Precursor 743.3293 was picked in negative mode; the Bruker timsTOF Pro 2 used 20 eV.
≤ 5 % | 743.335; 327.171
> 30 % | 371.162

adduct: [2M-H]-
formula: C20H24N2O5
smiles: CCCCN1C(=O)c2ccc(C(=O)N3CC(C(=O)O)CCC3C)cc2C1=O
